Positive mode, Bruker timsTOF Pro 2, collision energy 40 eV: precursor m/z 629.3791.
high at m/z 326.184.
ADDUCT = [2M+Na]+
NEUTRAL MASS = 303.1947
FORMULA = C17H25N3O2
FRAGMENTS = 326.184 C17H25N3NaO2+
RDBE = 7
